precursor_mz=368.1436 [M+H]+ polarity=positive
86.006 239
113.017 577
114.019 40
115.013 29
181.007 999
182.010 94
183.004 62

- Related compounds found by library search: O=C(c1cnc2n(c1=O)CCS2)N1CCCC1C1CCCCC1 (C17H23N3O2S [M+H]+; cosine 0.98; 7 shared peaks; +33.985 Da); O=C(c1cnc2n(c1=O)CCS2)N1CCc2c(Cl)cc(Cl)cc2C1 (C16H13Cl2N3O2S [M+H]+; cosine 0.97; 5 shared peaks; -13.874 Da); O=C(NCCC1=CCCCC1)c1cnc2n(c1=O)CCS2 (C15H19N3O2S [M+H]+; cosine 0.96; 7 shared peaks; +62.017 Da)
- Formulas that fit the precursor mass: C14H27Cl2N5S (-0.3 ppm), C20H21N3O2S (+2.4 ppm), C13H25ClF3NO5 (-2.8 ppm); 85 CHNOPSFCl formulas within 10 ppm
- Empirical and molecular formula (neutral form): C20H21N3O2S
- Output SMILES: O=C(c1cnc2n(c1=O)CCS2)N1CC(c2ccccc2)C2CCCC21
- Which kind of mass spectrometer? Bruker timsTOF Pro 2
- Energy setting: 60 eV
- Collision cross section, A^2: 187.8
